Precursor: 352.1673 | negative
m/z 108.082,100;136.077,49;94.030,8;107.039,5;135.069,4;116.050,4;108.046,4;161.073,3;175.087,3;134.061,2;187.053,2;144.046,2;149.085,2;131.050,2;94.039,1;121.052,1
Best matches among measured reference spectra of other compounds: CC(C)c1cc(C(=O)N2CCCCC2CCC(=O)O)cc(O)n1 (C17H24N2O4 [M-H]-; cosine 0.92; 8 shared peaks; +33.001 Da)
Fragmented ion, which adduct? [M-H]-
Give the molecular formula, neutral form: C20H23N3O3
Major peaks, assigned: 161.073 C9H9N2O-, 136.077 C8H10NO-, 135.069 C8H9NO-, 116.050 C8H6N-, 108.082 C7H10N-, 94.030 C5H4NO-
SMILES: Cc1ccccc1C1C(=O)NCCN1C(=O)c1cc(O)nc(C(C)C)c1
MS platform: Bruker timsTOF Pro 2
Collision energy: 60 eV
Collision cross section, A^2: 194.2
